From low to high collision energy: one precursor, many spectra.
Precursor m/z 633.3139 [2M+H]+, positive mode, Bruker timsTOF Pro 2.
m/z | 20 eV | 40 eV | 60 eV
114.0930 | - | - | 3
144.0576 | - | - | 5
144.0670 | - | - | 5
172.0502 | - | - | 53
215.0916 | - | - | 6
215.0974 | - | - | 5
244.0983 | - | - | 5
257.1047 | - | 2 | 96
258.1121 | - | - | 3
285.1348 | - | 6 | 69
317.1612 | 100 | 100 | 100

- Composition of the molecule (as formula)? C16H20N4O3
- Give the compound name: 4-[2-(1H-imidazol-2-yl)pyridine-4-carbonyl]-3-(2-methoxyethyl)morpholine
- Best-matching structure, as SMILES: COCCC1COCCN1C(=O)c1ccnc(-c2ncc[nH]2)c1
